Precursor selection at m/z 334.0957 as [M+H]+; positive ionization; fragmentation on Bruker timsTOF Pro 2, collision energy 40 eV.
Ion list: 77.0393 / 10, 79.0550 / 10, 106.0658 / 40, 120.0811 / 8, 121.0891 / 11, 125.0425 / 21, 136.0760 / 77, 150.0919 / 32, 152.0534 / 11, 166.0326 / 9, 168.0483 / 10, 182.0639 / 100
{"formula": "C12H14F3N5OS", "smiles": "COc1c(C)cnc(CSc2nnnn2CC(F)(F)F)c1C"}
